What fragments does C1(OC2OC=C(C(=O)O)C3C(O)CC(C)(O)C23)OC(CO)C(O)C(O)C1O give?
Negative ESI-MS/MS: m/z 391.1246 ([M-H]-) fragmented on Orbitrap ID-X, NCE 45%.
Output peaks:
          idx     ProductMz Abundance [%]
-----------------------------------------
            1        59.014           100
            2        89.025            53
            3        71.014            46
            4       149.061            40
            5       101.025            40
            6       167.072            34
            7       185.082            25
            8       109.030            23
            9       113.025            20
           10       121.066            20
           11       127.040            20
           12       119.035            19
           13        85.030            17
           14       123.045            16
           15        83.050            13
           16        81.035             8
           17       107.051             8
           18       167.035             8
           19        44.998             7
           20       229.072             7
